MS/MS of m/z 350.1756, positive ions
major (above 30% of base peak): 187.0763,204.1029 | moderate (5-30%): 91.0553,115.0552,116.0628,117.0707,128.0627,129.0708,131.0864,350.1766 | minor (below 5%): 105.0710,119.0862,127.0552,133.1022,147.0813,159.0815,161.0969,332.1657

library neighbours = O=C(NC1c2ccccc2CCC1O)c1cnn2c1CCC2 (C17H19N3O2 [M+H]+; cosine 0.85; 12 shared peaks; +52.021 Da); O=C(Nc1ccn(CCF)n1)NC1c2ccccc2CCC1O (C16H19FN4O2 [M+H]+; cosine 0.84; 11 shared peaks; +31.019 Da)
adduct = [M+H]+
neutral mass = 349.1678
formula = C22H23NO3
fragments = 204.1029 C12H14NO2+, 187.0763 C12H11O2+, 131.0864 C10H11+, 129.0708 C10H9+, 128.0627 C10H8+, 117.0707 C9H9+, 115.0552 C9H7+, 91.0553 C7H7+
diagnostic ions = 91.0553 = benzyl/tropylium
smiles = Cc1c(C(=O)NC2(CO)Cc3ccccc3C2)oc2c(C)ccc(C)c12
instrument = Bruker timsTOF Pro 2
collision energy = 20/40/60 eV combined
ccs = 186.6
